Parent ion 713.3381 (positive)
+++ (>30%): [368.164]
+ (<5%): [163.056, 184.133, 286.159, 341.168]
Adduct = [2M+Na]+
Formula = C20H24FNO3
Rdbe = 9
Groups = ester, amide, methoxy, benzene ring, pyrrolidine, aryl fluoride
Smiles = COC(=O)C1CC2CCCCC2N1C(=O)C1CC1c1ccc(F)cc1
Instrument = Bruker timsTOF Pro 2
Collision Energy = 60 eV
Ccs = 275.3
